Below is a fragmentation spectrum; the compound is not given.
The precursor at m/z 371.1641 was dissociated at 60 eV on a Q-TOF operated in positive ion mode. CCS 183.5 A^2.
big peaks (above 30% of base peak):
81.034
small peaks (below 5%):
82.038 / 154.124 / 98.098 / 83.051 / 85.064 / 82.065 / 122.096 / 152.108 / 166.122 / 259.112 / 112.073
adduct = [M+H]+
formula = C17H26N2O5S
smiles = O=C(C1CCOCC1)N1CCCC(CS(=O)(=O)NCc2ccco2)C1
